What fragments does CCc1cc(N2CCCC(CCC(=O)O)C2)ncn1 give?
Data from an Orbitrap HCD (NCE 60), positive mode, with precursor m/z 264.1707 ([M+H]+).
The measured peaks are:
136.087 100%, 56.013 86%, 67.054 54%, 124.087 50%, 264.171 43%, 85.065 41%, 150.103 36%, 176.119 33%, 137.095 32%, 202.134 31%, 95.049 29%, 190.134 27%.
